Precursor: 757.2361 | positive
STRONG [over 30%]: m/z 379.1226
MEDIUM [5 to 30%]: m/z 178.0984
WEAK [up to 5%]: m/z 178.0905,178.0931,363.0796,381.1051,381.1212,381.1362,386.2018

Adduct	[2M+H]+
Neutral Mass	378.1150
Formula	C20H18N4O2S
Fragments	379.1226 C20H19N4O2S+; 178.0984 C9H12N3O+
Groups	amide; benzene ring; piperidine; furan; imidazole; thiazole
Smiles	O=C(c1ccc(-c2nc3ccccc3s2)o1)N1CCC(c2c[nH]cn2)CC1
Instrument	Bruker timsTOF Pro 2
Collision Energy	40 eV
Ccs	267.0
